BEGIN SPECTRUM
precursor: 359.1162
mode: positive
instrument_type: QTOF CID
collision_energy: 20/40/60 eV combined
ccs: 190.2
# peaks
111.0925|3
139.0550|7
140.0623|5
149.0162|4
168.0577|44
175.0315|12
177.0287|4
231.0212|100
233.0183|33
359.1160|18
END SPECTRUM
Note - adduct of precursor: [M+H]+
MolecularFormula: C19H19ClN2O3
Structure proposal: NC(=O)CC1CCN(C(=O)c2ccc(Oc3cccc(Cl)c3)cc2)C1
